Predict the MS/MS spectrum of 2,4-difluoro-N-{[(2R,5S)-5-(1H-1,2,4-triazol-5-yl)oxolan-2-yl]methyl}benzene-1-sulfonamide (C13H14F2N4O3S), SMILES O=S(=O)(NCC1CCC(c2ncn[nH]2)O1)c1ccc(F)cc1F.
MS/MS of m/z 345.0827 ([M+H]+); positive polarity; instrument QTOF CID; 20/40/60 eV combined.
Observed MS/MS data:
strong (>30%): 345.0835 [C13H15F2N4O3S+]
medium (5-30%): 108.0566 113.0204 [C6H3F2+] 122.0723 129.0155 133.0644 134.0723 152.0832 176.9825 [C6H3F2O2S+] 327.0726 [C13H13F2N4O2S+]
weak (<5%): 83.0483 [C5H7O+] 96.0562 98.0356 101.0202 110.0719 120.0562 141.0268 150.0910
